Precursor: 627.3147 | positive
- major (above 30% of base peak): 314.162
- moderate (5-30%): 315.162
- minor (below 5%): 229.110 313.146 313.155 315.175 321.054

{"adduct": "[2M+H]+", "formula": "C16H19N5O2", "fragments": "314.162 C16H20N5O2+; 229.110 C12H13N4O+", "name": "1,3-dimethyl-4-[4-(1-methyl-1H-1,2,4-triazol-3-yl)benzoyl]piperazin-2-one", "smiles": "CC1C(=O)N(C)CCN1C(=O)c1ccc(-c2ncn(C)n2)cc1", "instrument": "Bruker timsTOF Pro 2", "collision_energy": "20 eV", "ccs": "249.1"}
